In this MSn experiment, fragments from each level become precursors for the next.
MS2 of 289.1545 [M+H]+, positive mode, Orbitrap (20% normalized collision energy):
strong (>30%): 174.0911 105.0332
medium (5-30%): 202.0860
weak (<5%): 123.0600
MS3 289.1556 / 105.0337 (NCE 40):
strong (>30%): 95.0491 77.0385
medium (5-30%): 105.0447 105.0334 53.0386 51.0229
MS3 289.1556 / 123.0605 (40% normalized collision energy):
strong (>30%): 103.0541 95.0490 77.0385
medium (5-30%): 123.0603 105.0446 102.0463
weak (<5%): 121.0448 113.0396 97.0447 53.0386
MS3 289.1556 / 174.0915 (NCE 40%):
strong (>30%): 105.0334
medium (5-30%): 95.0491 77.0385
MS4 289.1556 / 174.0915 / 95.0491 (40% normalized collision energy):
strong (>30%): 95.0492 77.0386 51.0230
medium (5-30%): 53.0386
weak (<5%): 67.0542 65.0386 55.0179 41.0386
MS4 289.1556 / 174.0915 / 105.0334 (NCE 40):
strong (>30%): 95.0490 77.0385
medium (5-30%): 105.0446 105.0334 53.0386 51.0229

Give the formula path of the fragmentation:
C16H21N2O3+, minus C9H16N2O2 gives C7H5O+
C16H21N2O3+, minus C5H9NO2 gives C11H12NO+, minus C5H5N gives C6H7O+
C16H21N2O3+, minus C5H9NO2 gives C11H12NO+, minus C4H7N gives C7H5O+
formula	C16H20N2O3
smiles	O=C(C1CCCN1C(=O)c1ccccc1)N1CCOCC1
